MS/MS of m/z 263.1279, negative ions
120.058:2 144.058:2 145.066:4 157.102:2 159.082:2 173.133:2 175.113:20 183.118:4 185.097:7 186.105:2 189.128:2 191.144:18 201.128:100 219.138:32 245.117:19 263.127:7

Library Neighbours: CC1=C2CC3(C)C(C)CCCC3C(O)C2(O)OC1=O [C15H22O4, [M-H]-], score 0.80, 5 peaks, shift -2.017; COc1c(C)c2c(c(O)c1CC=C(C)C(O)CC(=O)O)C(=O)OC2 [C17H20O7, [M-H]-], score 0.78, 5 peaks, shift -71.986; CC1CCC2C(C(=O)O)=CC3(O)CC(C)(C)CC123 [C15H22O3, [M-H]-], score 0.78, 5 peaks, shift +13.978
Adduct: [M-H]-
Formula: C15H20O4
Fragments: 245.117 C15H17O3-, 219.138 C14H19O2-, 201.128 C14H17O-, 191.144 C13H19O-, 175.113 C12H15O-
Neutral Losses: H2O (water) to 245.117; CO2 (carbon dioxide) to 219.138
Class: Terpene lactones
Smiles: CC1=C2CC(C)(C)CC2C(O)C2=C(C1)C(=O)OC2O
Name: Blennin B
Reported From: Lactarius blennius
Instrument: Orbitrap ID-X, MSn scans merged into one pseudo-MS2
Collision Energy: stepped or merged NCE 20/30/40/60
